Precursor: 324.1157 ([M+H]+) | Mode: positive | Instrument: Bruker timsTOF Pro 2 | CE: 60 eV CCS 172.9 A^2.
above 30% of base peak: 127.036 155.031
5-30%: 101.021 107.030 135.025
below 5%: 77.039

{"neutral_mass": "323.1081", "precursor_ion": "C15H16F2N3O3+", "fragments": "155.031 C8H5F2O+; 127.036 C7H5F2+; 107.030 C7H4F+", "diagnostic_ions": "77.039 = phenyl", "formula": "C15H15F2N3O3", "rdbe": "9", "groups": "amide, benzene ring, piperidine, aryl fluoride", "name": "5-[1-(2,6-difluoro-3-methylbenzoyl)piperidin-4-yl]-2,3-dihydro-1,3,4-oxadiazol-2-one", "smiles": "Cc1ccc(F)c(C(=O)N2CCC(c3n[nH]c(=O)o3)CC2)c1F"}
